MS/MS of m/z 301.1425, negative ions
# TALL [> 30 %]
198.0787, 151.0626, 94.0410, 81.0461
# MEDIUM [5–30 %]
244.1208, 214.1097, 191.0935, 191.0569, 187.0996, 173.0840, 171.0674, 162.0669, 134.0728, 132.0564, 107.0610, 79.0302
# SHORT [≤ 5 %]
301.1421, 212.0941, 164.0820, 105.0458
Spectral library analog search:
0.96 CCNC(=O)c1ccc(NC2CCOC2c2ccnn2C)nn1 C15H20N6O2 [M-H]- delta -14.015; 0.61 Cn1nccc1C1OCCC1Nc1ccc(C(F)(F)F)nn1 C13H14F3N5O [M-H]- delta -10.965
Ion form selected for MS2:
[M-H]-
Possible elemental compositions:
C14H18N6O2 (+2.2 ppm), C11H22ClF3N4 (+4.2 ppm), C7H23FN8S2 (+8.8 ppm); 31 CHNOPSFCl formulas within 10 ppm
Which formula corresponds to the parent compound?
C14H18N6O2
Product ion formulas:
244.1208 C12H14N5O-, 198.0787 C10H8N5-, 187.0996 C10H11N4-, 151.0626 C6H7N4O-, 134.0728 C7H8N3-, 132.0564 C7H6N3-, 94.0410 C4H4N3-, 81.0461 C4H5N2-
Fragment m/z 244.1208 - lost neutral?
C2H3NO
What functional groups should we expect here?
amide; pyrazole
Proposed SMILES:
N(c1ccc(C(=O)NC)nn1)C1CCOC1c1ccnn1C
Instrument:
Bruker timsTOF Pro 2
Which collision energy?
40 eV
CCS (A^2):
173.8
